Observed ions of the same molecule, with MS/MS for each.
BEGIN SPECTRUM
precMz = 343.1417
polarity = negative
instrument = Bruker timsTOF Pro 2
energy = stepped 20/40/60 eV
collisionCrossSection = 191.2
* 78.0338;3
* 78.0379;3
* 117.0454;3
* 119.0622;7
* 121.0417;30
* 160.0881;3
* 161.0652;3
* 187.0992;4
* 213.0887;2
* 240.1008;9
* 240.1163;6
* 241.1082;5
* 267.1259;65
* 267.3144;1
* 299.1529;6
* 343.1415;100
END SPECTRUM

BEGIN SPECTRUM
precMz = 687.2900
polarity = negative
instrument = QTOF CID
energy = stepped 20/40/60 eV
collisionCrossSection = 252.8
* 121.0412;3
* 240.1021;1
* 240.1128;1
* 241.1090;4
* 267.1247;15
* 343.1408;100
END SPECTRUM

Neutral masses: 344.1490 from 343.1417 as [M-H]-; 344.1486 from 687.2900 as [2M-H]-.
Formula	C17H20N4O4
Fragments	from the [M-H]- precursor, 299.1529 C16H19N4O2-, 267.1259 C15H15N4O-, 240.1163 C14H14N3O-, 121.0417 C6H5N2O-, 119.0622 C7H7N2-
Smiles	COCCn1cc2c(n1)C(NC(=O)c1cncc(C(=O)O)c1)CCC2
Name	5-{[2-(2-methoxyethyl)-4,5,6,7-tetrahydro-2H-indazol-7-yl]carbamoyl}pyridine-3-carboxylic acid
